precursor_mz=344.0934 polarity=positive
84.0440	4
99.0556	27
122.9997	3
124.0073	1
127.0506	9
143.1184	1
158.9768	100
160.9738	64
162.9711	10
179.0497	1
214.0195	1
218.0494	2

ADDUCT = [M+H]+
CANDIDATE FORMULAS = C11H19F6NS2 (-0.5 ppm), C10H16ClF2N5O4 (+0.7 ppm), C15H19Cl2N3O2 (+2.0 ppm), C10H15F2N3O8 (+9.9 ppm); 90 CHNOPSFCl formulas within 10 ppm
FORMULA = C15H19Cl2N3O2
FRAGMENTS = 158.9768 C7H5Cl2+, 127.0506 C5H7N2O2+, 99.0556 C4H7N2O+, 84.0440 C4H6NO+
SMILES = CC(C)N(Cc1ccc(Cl)c(Cl)c1)C(=O)C1(NC(N)=O)CC1
INSTRUMENT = Bruker timsTOF Pro 2
COLLISION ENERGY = 40 eV
CCS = 172.4
